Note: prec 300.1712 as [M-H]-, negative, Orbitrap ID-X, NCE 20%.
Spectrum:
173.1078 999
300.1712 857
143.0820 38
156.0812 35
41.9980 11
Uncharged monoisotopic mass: 301.1790
Formula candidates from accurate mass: C17H23N3O2 (-1.8 ppm), C8H25FN7O2P (-2.2 ppm), C12H23F4N3O (+2.5 ppm); 9 CHNOPSFCl formulas within 5 ppm
So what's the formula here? C17H23N3O2
Interpreted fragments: 173.1078 C11H13N2-, 156.0812 C11H10N-, 143.0820 C6H11N2O2-
Structural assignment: Cc1cccc2[nH]cc(CCNC(=O)NC3CCOCC3)c12
